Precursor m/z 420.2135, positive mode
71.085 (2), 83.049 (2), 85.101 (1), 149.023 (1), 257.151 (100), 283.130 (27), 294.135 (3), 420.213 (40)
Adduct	[M+H]+
Candidate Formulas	C18H30FN3O7 (-1.3 ppm), C22H25N7O2 (-1.8 ppm), C24H34ClNOS (+3.0 ppm), C19H31F6NS (-4.6 ppm), C27H30FNS (-5.0 ppm); 56 CHNOPSFCl formulas within 5 ppm
Formula	C22H25N7O2
Fragments	283.130 C14H15N6O+, 257.151 C13H17N6+
Groups	urea, benzene ring, pyridine, piperazine
Smiles	CCOc1ccccc1NC(=O)N1CCN(c2ccc(Nc3cccnc3)nn2)CC1
Instrument	Orbitrap ID-X
Collision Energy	NCE 20
